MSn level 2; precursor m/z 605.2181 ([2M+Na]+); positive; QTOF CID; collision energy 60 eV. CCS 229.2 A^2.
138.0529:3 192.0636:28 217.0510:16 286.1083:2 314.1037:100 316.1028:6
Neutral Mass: 291.1140
Formula: C12H21NO5S
Smiles: CC(C)CS(=O)(=O)CCC(=O)N1CCCC1C(=O)O
